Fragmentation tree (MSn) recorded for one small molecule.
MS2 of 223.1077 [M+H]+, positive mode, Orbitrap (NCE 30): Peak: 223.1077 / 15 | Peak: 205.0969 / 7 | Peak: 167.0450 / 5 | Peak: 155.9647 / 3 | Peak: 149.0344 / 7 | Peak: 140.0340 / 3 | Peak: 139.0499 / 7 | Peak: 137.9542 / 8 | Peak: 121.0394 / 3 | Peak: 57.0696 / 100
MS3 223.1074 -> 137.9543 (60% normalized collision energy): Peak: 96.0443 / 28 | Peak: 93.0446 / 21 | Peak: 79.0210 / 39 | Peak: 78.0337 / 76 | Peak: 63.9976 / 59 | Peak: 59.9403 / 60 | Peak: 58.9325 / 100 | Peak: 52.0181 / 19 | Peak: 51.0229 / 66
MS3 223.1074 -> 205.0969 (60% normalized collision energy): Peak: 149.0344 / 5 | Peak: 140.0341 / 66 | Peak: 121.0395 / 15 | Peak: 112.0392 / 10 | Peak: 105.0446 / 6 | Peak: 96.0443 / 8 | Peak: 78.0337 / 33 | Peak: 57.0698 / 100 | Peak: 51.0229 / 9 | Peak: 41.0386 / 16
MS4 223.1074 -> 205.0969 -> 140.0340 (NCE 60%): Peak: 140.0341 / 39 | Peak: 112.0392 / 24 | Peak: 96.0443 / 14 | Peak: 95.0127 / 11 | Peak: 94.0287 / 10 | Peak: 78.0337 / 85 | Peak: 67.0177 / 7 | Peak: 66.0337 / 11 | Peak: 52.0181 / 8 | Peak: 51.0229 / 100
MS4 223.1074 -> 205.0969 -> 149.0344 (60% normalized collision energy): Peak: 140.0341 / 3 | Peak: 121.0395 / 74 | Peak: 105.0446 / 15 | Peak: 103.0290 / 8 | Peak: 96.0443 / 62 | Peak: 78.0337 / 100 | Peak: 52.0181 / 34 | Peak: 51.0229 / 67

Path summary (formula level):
C11H15N2O3+ -(H2O)-> C11H13N2O2+ -(C4H8)-> C7H5N2O2+
1. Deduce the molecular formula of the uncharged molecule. C11H14N2O3
2. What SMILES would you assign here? C(C)(C)(C)C(=O)Nc1ccc(C(=O)O)cn1
